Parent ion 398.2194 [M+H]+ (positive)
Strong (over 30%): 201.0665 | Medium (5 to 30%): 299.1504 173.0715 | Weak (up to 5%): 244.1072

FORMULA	C21H27N5O3
RDBE	11
SMILES	Cc1c[nH]c(=O)n1-c1ccc(C(=O)N2CCN(CC(=O)N3CCCC3)CC2)cc1
INSTRUMENT	Bruker timsTOF Pro 2
COLLISION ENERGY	40 eV
CCS	212.8
